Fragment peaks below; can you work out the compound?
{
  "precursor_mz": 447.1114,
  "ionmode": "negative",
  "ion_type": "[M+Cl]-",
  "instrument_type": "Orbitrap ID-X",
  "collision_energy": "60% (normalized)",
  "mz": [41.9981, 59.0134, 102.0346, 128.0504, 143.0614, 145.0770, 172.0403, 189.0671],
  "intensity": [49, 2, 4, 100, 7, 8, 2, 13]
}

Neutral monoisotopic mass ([M+Cl]-): 447.1114 - 34.9694 = 412.1420 Da
Entry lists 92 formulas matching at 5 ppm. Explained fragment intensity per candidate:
C15H18F2N8O4 +0.2 ppm, 99%
C25H20N2O4 -0.7 ppm, 99%
C17H24N4O6S +0.8 ppm, 99%
C20H21ClN6O2 +1.3 ppm, 99%
Candidate C25H20N2O4 preferred (-0.7 ppm, RDBE 17); candidates such as C15H18F2N8O4 achieve the same coverage only with more heteroatom kinds.
Fragment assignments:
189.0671 C10H9N2O2-, loss of C15H11ClO2
145.0770 C9H9N2-, loss of C16H11ClO4
143.0614 C9H7N2-, loss of C16H13ClO4
128.0504 C9H6N-, loss of C16H14ClNO4
41.9981 CNO-, loss of C24H20ClNO3; cyanate
The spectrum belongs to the C25H20N2O4 compound N#Cc1ccc(C(CC(=O)O)NC(=O)OCC2c3ccccc3-c3ccccc32)cc1.
